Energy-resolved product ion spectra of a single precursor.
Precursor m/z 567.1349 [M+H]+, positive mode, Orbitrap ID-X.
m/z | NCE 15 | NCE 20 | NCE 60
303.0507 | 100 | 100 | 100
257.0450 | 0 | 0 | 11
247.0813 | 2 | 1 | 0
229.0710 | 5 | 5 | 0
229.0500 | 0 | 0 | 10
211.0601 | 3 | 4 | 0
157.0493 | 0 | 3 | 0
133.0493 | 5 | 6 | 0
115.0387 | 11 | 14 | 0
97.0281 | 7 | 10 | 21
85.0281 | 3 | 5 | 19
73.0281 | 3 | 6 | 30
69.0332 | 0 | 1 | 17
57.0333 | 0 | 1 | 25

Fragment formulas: 303.0507 C15H11O7+; 257.0450 C14H9O5+; 115.0387 C5H7O3+; 97.0281 C5H5O2+; 85.0281 C4H5O2+; 73.0281 C3H5O2+; 69.0332 C4H5O+; 57.0333 C3H5O+. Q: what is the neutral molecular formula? C25H26O15. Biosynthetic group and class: Shikimates and Phenylpropanoids; Flavonoids. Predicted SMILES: O=c1c(OC2OC(CO)C(O)C2OC2OCC(O)C(O)C2O)c(-c2ccc(O)c(O)c2)oc2cc(O)cc(O)c12. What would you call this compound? Quercetin 3-xylosyl-(1->2)-alpha-L-arabinofuranoside. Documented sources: Persoonia gunnii, Cenarrhenes nitida, Bellendena montana, Andromeda polifolia.
